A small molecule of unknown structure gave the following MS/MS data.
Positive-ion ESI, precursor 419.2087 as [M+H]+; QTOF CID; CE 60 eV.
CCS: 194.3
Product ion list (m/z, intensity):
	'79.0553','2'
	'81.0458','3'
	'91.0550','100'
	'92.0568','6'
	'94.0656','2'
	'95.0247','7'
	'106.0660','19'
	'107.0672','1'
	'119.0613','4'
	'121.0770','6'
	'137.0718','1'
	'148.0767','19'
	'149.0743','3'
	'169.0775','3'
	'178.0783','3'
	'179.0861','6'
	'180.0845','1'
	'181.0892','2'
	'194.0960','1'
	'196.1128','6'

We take [M+H]+, so the intact neutral weighs 419.2087 - 1.0073 = 418.2014 Da.
Candidates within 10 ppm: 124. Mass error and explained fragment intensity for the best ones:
C17H26N10OS +0.6 ppm, 96%
C22H31N2O4P -1.7 ppm, 96%
C24H26N4O3 +2.2 ppm, 94%
Rather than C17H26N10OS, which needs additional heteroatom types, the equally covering C24H26N4O3 is selected (+2.2 ppm, RDBE 14).
Subformula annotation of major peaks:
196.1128 C14H14N+, loss of C10H13N3O3
148.0767 C9H10NO+, loss of C15H17N3O2
106.0660 C7H8N+, loss of C17H19N3O3
95.0247 C4H3N2O+, loss of C20H24N2O2
91.0550 C7H7+, loss of C17H20N4O3; benzyl/tropylium
Substructure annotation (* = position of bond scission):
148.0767 *Cc1cccc(NC(C)=O)c1
91.0550 *Cc1ccccc1
Solution: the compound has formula C24H26N4O3 and SMILES c1(CNC(=O)C2CCOC2c2ccnn2Cc2ccccc2)cccc(NC(C)=O)c1.
